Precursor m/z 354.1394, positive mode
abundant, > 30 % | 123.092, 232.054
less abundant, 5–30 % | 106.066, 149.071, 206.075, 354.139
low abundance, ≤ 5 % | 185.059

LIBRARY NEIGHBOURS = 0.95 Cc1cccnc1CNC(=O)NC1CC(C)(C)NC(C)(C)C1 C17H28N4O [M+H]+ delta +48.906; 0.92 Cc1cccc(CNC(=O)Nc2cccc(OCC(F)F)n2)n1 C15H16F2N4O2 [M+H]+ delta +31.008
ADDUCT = [M+H]+
FORMULA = C18H19N5OS
FRAGMENTS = 232.054 C11H10N3OS+; 206.075 C10H12N3S+; 149.071 C8H9N2O+; 123.092 C7H11N2+; 106.066 C7H8N+
GROUPS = urea; thioether; benzene ring; pyridine; pyrazole
SMILES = CSc1cnn(-c2ccccc2)c1NC(=O)NCc1cccc(C)n1
INSTRUMENT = Bruker timsTOF Pro 2
COLLISION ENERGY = 20 eV
CCS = 184.6
